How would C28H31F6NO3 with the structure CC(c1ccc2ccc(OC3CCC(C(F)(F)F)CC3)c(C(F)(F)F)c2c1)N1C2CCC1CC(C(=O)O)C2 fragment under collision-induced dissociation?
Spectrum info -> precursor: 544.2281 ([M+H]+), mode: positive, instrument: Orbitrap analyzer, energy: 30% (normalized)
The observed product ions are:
138.0912 56 C8H12NO+
156.1019 999 C8H14NO2+
239.0682 115 C13H10F3O+
389.1356 187 C22H20F3O3+
